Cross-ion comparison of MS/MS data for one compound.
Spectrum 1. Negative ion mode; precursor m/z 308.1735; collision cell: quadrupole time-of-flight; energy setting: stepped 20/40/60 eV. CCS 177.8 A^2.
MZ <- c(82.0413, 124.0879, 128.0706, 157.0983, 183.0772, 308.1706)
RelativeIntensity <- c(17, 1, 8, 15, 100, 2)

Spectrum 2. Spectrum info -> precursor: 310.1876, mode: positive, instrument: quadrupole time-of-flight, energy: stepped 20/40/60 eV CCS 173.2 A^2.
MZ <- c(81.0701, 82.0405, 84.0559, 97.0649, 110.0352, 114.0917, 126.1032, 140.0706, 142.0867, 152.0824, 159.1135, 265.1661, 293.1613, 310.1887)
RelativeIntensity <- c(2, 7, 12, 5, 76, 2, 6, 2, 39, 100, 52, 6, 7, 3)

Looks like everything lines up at 309.1808 from 308.1735 as [M-H]-; 309.1803 from 310.1876 as [M+H]+ neutral.
formula: C14H23N5O3
fragments: from the [M+H]+ precursor, 159.1135 C7H15N2O2+, 152.0824 C7H10N3O+, 142.0867 C7H12NO2+, 110.0352 C4H4N3O+, 84.0559 C3H6N3+
smiles: CCCn1nccc1NC(=O)NCC1(C(N)=O)CCOCC1
